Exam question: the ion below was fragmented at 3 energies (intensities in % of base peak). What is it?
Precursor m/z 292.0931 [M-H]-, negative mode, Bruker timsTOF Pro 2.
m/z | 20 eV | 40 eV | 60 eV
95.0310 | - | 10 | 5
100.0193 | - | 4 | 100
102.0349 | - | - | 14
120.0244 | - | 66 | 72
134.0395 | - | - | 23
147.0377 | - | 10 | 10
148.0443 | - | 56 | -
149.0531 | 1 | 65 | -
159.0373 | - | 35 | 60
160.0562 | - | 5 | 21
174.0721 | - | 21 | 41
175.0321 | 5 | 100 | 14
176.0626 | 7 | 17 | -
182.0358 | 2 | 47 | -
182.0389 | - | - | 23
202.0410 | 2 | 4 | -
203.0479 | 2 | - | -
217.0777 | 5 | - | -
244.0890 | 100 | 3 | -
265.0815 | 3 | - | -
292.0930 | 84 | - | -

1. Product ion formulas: 244.0890 C13H11FN3O-, 182.0389 C7H8N3OS-, 182.0358 C10H4N3O-, 176.0626 C9H7FN3-, 159.0373 C9H4FN2-
2. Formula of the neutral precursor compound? C14H16FN3OS
3. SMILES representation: CSC(C)CC(=O)Nc1cnn(-c2ccccc2F)c1
4. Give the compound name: N-[1-(2-fluorophenyl)-1H-pyrazol-4-yl]-3-(methylsulfanyl)butanamide
